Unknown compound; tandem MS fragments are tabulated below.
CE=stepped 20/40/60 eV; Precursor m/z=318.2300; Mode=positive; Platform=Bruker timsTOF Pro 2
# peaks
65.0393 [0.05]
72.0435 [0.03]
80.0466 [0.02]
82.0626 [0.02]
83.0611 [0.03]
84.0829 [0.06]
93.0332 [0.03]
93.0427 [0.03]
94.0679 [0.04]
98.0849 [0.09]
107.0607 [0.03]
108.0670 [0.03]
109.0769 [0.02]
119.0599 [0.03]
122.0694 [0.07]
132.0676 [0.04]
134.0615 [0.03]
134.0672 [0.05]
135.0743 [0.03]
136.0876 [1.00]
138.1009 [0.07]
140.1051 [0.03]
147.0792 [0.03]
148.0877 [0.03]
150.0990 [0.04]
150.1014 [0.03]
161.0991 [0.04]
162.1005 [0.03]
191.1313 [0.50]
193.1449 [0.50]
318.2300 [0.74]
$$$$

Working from [M+H]+: M = 318.2300 - 1.0073 = 317.2227 Da.
Even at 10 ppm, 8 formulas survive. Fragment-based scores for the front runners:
C14H28FN5O2 +0.1 ppm, 86%
C15H32N3O2P -1.5 ppm, 80%
C16H32ClN3O -2.1 ppm, 74%
C17H27N5O +3.7 ppm, 88%
C17H27N5O was retained as the molecular formula: +3.7 ppm, RDBE 7, best fragment agreement.
Diagnostic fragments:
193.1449 C10H17N4+, loss of C7H11NO
138.1009 C7H12N3+, loss of C10H16N2O
136.0876 C7H10N3+, loss of C10H18N2O
122.0694 C6H8N3+, loss of C11H20N2O
98.0849 C5H10N2+, loss of C12H18N3O
Result: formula C17H27N5O, SMILES CN1CCN(c2ncc(CN3CCOCC34CCC4)cn2)CC1
